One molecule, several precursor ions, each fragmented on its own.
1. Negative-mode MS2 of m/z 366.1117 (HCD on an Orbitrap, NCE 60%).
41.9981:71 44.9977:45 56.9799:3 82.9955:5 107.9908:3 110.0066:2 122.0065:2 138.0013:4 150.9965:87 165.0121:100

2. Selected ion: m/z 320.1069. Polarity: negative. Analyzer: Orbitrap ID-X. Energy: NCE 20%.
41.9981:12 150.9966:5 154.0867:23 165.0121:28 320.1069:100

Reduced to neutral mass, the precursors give 321.1135 from 366.1117 as [M+HCOO]-; 321.1142 from 320.1069 as [M-H]-.
Q: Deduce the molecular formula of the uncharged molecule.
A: C15H19N3O3S
Q: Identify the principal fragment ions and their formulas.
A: from the [M-H]- precursor, 165.0121 C7H5N2OS-; 154.0867 C8H12NO2-; 150.9966 C6H3N2OS-; 41.9981 CNO-
Q: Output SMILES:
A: O=C(Cn1cnc2sccc2c1=O)NCC1(O)CCCCC1
